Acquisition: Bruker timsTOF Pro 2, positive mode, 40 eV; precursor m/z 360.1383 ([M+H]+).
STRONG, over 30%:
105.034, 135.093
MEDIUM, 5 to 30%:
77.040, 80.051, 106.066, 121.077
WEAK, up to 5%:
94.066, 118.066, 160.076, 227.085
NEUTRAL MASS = 359.1304
PRECURSOR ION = C18H22N3O3S+
FRAGMENTS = 135.093 C8H11N2+; 121.077 C7H9N2+; 106.066 C7H8N+; 105.034 C7H5O+; 94.066 C6H8N+; 80.051 C5H6N+; 77.040 C6H5+
FORMULA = C18H21N3O3S
SMILES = CC(c1ccncc1)N(C)S(=O)(=O)C1CN(C(=O)c2ccccc2)C1
